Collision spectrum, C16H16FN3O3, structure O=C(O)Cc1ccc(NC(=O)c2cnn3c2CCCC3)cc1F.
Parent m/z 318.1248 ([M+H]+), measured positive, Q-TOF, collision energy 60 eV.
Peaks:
149.0713 100 C8H9N2O+
126.0355 9
124.0564 12 C7H7FN+
123.0922 6 C7H11N2+
121.0765 11 C7H9N2+
121.0402 28 C6H5N2O+
108.0326 8
107.0283 4 C7H4F+
106.0533 2
104.0497 4 C7H6N+
94.0656 15
92.0501 2
82.0656 3
81.0450 23 C4H5N2+
80.0501 3
77.0391 7 C6H5+
CCS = 169.7
